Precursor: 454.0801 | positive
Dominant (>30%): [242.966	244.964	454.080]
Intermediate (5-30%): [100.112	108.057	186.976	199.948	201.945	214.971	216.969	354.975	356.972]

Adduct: [M+H]+
Neutral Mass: 453.0722
Formula: C19H24BrN3O3S
Fragments: 354.975 C13H12BrN2O3S+; 242.966 C9H8BrO3+; 214.971 C8H8BrO2+; 186.976 C7H8BrO+; 100.112 C6H14N+
Smiles: COc1cc(C(=O)Nc2nc(CN3CCCC(C)C3)cs2)cc(OC)c1Br
Instrument: Bruker timsTOF Pro 2
Collision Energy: 20/40/60 eV combined
Ccs: 209.4
